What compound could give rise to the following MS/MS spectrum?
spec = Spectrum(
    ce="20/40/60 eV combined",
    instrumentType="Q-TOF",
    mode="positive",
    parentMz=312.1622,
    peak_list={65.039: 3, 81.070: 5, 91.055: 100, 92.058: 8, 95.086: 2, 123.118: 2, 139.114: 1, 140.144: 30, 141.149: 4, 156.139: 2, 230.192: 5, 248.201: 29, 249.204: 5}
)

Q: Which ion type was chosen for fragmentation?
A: [M+H]+
Q: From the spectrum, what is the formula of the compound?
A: C16H25NO3S
Q: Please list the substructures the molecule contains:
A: alcohol; sulfonamide; benzene ring
Q: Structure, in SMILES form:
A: O=S(=O)(Cc1ccccc1)NCC1(CCO)CCCCC1
